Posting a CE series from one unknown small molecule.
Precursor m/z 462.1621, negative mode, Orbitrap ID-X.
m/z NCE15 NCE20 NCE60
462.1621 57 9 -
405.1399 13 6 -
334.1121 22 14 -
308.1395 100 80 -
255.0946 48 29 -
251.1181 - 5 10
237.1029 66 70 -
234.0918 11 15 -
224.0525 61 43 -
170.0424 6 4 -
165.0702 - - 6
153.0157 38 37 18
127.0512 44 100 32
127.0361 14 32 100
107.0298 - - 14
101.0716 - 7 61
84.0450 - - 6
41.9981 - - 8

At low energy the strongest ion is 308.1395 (C18H18N3O2-), but at high energy 127.0361 (C7H5F2-) outgrows it.
ADDUCT: [M-H]-
FRAGMENTS: 405.1399 C24H19F2N2O2-; 308.1395 C18H18N3O2-; 255.0946 C12H13F2N2O2-; 237.1029 C15H13N2O-; 234.0918 C16H12NO-; 224.0525 C11H8F2NO2-; 153.0157 C8H3F2O-; 127.0512 C5H7N2O2-
FORMULA: C26H23F2N3O3
SMILES: CC(NC(=O)Cc1cc(F)cc(F)c1)C(=O)NC1C(=O)N(C)c2ccccc2-c2ccccc21
